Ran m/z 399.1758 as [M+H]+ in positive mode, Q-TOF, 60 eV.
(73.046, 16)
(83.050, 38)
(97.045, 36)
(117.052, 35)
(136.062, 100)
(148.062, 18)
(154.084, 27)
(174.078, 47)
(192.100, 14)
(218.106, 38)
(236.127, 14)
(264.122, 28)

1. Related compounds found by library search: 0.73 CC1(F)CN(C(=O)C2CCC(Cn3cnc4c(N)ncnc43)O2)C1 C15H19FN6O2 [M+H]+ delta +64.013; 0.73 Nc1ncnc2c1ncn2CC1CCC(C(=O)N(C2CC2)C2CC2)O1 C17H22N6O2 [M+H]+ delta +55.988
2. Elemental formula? C17H21F3N6O2
3. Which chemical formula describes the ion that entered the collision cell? C17H22F3N6O2+
4. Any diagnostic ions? 136.062 = protonated adenine
5. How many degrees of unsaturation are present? 9
6. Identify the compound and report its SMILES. CC1(CC(F)(F)F)CN(C(=O)C2CCC(Cn3cnc4c(N)ncnc43)O2)C1
